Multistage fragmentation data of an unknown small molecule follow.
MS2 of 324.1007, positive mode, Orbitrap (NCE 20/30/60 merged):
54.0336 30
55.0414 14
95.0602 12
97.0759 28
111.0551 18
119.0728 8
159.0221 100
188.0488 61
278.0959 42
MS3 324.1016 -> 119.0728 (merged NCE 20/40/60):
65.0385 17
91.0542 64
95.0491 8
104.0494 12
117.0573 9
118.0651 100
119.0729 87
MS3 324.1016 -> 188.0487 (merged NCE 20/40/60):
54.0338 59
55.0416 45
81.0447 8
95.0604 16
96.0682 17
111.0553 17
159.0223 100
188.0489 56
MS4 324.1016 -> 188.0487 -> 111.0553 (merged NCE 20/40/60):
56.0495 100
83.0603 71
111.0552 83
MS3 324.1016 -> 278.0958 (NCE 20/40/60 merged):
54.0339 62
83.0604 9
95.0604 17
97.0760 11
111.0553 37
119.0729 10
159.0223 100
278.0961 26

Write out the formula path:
C14H18N3O4S+ -(C6H9N2O4S)-> C8H9N+
C14H18N3O4S+ -(C8H8O2)-> C6H10N3O2S+
C14H18N3O4S+ -(CH2O2)-> C13H16N3O2S+
{"adduct": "[M+H]+", "formula": "C14H17N3O4S", "smiles": "Cc1cnn(C)c1S(=O)(=O)NCC(C(=O)O)c1ccccc1"}
